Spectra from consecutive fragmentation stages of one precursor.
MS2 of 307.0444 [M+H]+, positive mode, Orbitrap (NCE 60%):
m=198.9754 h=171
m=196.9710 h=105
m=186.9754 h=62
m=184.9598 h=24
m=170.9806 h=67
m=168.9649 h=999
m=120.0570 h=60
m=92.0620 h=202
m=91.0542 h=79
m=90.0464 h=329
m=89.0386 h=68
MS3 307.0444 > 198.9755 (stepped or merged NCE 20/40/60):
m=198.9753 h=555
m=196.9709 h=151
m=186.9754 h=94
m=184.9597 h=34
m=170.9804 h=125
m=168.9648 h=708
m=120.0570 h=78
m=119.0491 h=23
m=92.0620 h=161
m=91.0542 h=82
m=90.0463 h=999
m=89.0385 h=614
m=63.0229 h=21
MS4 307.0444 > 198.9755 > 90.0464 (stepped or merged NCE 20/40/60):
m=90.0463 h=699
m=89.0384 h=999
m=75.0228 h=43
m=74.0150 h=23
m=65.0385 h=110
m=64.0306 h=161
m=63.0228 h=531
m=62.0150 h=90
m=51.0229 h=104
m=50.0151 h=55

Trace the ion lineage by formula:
C14H16BrN2O+ -(C6H8N2)-> C8H8BrO+ -(CH2BrO)-> C7H6+
{"formula": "C14H15BrN2O", "smiles": "COc1ccc(Br)cc1CNCc1ccccn1"}
